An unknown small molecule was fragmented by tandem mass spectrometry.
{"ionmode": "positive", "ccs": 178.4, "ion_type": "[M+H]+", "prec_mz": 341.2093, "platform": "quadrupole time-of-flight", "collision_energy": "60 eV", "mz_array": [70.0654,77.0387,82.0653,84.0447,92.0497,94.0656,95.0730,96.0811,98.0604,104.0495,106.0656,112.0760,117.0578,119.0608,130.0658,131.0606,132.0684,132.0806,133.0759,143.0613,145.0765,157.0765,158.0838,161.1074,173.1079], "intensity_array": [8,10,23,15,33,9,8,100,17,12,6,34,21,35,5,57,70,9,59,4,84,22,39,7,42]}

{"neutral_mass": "340.2012", "formula": "C18H24N6O", "smiles": "CCCn1c(CN2CCC(O)(Cn3ccnn3)C2)nc2ccccc21"}
